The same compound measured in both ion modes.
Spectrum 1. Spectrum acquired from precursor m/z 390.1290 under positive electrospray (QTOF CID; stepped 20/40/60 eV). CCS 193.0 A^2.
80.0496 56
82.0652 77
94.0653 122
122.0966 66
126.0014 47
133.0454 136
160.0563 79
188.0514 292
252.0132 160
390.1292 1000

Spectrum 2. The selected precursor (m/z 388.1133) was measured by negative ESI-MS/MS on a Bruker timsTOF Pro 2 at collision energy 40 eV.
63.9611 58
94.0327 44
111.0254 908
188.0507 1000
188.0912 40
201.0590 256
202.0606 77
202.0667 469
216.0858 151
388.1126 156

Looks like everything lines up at 389.1217 from 390.1290 as [M+H]+, 389.1206 from 388.1133 as [M-H]- neutral.
Which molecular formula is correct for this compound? C19H20FN3O3S. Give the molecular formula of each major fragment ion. from the [M-H]- precursor, 111.0254 C6H4FO-; 63.9611 O2S-. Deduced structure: O=S(=O)(NC12CC3CCC(N3)C1C2)c1cccnc1Oc1ccc(F)cc1.
